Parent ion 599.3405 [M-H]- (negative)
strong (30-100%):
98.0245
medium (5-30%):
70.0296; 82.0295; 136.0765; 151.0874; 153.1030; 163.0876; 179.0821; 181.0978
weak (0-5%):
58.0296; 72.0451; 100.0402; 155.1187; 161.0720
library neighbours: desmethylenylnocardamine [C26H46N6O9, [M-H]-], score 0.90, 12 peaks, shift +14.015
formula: C27H48N6O9
rdbe: 7
class: Phenylpropanoids and polyketides / Macrolactams
np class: Amino acids and Peptides; Oligopeptides
smiles: O=C1CCC(=O)N(O)CCCCCNC(=O)CCC(=O)N(O)CCCCCNC(=O)CCC(=O)N(O)CCCCCN1
name: Nocardamine
main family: Streptomycetaceae
instrument: Orbitrap ID-X
collision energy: NCE 60%
